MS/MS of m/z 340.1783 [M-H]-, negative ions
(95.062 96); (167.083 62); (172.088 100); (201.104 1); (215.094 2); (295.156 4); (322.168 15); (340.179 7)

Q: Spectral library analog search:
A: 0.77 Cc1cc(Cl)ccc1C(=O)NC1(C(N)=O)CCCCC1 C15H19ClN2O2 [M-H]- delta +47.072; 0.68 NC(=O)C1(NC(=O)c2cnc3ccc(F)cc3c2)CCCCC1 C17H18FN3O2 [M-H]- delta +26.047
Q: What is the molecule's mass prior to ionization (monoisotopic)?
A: 341.1852
Q: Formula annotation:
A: C18H23N5O2
Q: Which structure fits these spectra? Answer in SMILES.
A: Cc1cc(C)n(-c2ccc(C(=O)NC3(C(N)=O)CCCCC3)cn2)n1
Q: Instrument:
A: Bruker timsTOF Pro 2
Q: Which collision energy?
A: 40 eV
Q: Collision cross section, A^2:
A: 191.8
